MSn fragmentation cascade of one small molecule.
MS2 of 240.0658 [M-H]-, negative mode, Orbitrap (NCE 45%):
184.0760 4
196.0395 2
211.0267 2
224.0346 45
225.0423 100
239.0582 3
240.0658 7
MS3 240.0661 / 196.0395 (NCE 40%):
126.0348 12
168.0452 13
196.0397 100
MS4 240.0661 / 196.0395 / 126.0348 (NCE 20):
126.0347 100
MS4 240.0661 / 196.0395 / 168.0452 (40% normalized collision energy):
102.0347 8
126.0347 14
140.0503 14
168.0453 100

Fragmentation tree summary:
C14H10NO3-, minus C2H4O gives C12H6NO2-, minus C3H2O2 gives C9H4N-
C14H10NO3-, minus C2H4O gives C12H6NO2-, minus CO gives C11H6NO-
So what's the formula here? C14H11NO3. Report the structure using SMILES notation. CC1(C)C(=O)NC2=C1C(=O)C(=O)c1ccccc12.
